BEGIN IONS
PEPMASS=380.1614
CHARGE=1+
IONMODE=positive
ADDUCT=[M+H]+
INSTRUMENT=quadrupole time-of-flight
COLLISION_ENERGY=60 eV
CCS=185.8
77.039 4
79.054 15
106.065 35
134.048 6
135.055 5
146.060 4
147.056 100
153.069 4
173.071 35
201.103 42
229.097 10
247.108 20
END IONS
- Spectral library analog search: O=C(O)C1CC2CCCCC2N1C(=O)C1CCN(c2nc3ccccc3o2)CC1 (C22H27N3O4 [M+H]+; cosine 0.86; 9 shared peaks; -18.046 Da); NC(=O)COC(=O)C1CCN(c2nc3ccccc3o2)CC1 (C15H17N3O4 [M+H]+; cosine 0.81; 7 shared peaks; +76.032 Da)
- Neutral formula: C21H21N3O4
- Deduce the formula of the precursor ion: C21H22N3O4+
- Top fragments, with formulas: 201.103 C12H13N2O+; 173.071 C10H9N2O+; 147.056 C8H7N2O+
- Assigned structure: NC(=O)C(OC(=O)C1CCN(c2nc3ccccc3o2)CC1)c1ccccc1
- Name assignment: carbamoyl(phenyl)methyl 1-(1,3-benzoxazol-2-yl)piperidine-4-carboxylate
